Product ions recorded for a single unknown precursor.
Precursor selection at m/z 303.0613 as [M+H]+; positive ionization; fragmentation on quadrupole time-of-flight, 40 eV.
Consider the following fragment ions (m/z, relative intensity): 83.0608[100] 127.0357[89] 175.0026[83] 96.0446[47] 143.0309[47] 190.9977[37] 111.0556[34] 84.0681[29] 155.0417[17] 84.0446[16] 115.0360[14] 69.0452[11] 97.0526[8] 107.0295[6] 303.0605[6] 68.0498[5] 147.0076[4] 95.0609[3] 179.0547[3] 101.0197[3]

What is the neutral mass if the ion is [M+H]+? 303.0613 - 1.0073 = 302.0540 Da.
Tolerance 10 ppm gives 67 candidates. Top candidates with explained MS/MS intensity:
C12H12F2N2O3S +1.2 ppm, 100%
C7H16ClN4O5P -2.2 ppm, 98%
C7H7F5N6O2 -3.4 ppm, 100%
C8H11F4N4O2P -5.1 ppm, 100%
Peak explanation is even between C12H12F2N2O3S and C7H7F5N6O2. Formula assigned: C12H12F2N2O3S (+1.2 ppm, RDBE 7).
Fragment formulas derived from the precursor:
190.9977 C7H5F2O2S+, loss of C5H8N2O
175.0026 C7H5F2OS+, loss of C5H8N2O2
127.0357 C7H5F2+, loss of C5H8N2O3S
96.0446 C5H6NO+, loss of C7H7F2NO2S
83.0608 C4H7N2+, loss of C8H6F2O3S
Verdict: Cc1cc(F)c(S(=O)(=O)NCc2ocnc2C)cc1F (formula C12H12F2N2O3S).
